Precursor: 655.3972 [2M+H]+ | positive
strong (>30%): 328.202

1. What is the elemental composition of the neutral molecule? C19H25N3O2
2. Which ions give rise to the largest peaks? 328.202 C19H26N3O2+
3. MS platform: Bruker timsTOF Pro 2
4. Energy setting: 20 eV
5. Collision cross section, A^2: 273.3
